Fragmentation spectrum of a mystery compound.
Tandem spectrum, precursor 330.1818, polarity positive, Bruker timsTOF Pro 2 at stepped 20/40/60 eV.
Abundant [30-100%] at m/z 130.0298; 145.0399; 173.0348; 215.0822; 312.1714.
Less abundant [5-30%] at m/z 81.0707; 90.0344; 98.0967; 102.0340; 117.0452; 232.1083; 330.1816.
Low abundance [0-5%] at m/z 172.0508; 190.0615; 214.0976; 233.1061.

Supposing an [M+H]+ ion, M works out to 330.1818 - 1.0073 = 329.1745 Da.
There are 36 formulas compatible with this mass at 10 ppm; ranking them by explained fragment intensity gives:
C18H23N3O3 +1.8 ppm, 89%
C14H27F3NO2P +4.2 ppm, 74%
C13H24ClN7O +4.4 ppm, 74%
The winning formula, C18H23N3O3, shows a +1.8 ppm deviation and RDBE 9.
The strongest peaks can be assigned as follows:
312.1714 C18H22N3O2+, loss of water (H2O)
232.1083 C12H14N3O2+, loss of C6H10O
215.0822 C12H11N2O2+, loss of C6H13NO
173.0348 C9H5N2O2+, loss of C9H19NO
145.0399 C8H5N2O+, loss of C10H19NO2
130.0298 C8H4NO+, loss of C10H20N2O2
117.0452 C7H5N2+, loss of C11H19NO3
98.0967 C6H12N+, loss of C12H12N2O3
81.0707 C6H9+, loss of C12H15N3O3
Answer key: N-[(1R,2R)-2-hydroxycyclohexyl]-4-oxo-3-(propan-2-yl)-3,4-dihydrophthalazine-1-carboxamide (C18H23N3O3); SMILES CC(C)n1nc(C(=O)NC2CCCCC2O)c2ccccc2c1=O
